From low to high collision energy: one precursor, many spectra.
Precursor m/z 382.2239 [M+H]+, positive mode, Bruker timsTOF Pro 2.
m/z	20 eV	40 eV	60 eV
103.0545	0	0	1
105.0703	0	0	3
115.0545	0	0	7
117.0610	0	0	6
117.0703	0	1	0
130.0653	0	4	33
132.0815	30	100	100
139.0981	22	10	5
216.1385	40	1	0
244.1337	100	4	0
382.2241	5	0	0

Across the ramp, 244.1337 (C15H18NO2+) is the base peak at the low end and 132.0815 (C9H10N+) at the high end.
Top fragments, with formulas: 244.1337 C15H18NO2+, 216.1385 C14H18NO+, 139.0981 C6H11N4+, 132.0815 C9H10N+, 130.0653 C9H8N+. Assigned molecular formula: C21H27N5O2. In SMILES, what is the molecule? Cc1nnc(NC(=O)C2Cc3ccccc3CN2C(=O)CC(C)C)n1C1CC1.
